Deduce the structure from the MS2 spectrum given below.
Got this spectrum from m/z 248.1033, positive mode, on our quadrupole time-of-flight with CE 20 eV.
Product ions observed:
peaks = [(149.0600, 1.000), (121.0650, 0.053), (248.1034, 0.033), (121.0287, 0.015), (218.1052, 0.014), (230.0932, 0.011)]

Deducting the [M+H]+ adduct from the precursor gives 248.1033 - 1.0073 = 247.0960 Da.
At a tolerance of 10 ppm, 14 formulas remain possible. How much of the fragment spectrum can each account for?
C12H13N3O3 +1.3 ppm, 100%
C9H17ClF3NO +3.8 ppm, 94%
C7H14ClN7O +4.8 ppm, 100%
C7H13F4N3O2 +6.6 ppm, 99%
Result: C12H13N3O3 (+1.3 ppm, RDBE 8). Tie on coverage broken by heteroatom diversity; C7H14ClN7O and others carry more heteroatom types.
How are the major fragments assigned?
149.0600 C9H9O2+, loss of C3H5N3O
121.0650 C8H9O+, loss of C4H5N3O2
The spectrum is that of 3-ethoxy-N-(4-methyl-1,2,5-oxadiazol-3-yl)benzamide, C12H13N3O3, SMILES c1c(OCC)cccc1C(=O)Nc1nonc1C.
